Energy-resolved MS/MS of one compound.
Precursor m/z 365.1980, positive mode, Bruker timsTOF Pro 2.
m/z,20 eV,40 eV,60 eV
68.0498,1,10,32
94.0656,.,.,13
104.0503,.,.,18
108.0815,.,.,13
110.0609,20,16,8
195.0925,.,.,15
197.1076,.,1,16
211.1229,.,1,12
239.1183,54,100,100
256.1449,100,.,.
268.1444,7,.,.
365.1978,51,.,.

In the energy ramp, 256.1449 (C15H18N3O+) starts as the base peak and 239.1183 (C15H15N2O+) ends as it.
ADDUCT: [M+H]+
FORMULA: C21H24N4O2
SMILES: Cc1noc(C)c1CNC(=O)c1nc(-c2ccccc2)n2c1CCCCC2
